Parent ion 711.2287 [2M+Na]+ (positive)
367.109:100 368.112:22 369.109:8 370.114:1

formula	C18H20N2O3S
rdbe	10
instrument	Bruker timsTOF Pro 2
collision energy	40 eV
ccs	263.6
